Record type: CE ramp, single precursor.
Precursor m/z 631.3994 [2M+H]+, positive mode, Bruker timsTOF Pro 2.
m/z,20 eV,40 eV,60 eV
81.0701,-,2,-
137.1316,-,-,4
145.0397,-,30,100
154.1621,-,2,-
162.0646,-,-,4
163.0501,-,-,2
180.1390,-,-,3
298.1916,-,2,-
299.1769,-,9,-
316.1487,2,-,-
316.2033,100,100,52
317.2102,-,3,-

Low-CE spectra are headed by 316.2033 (C18H26N3O2+); high-CE spectra are headed by 145.0397 (C8H5N2O+).
formula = C18H25N3O2
smiles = O=C(NCC(CO)CC1CCCCC1)c1ccc2[nH]cnc2c1
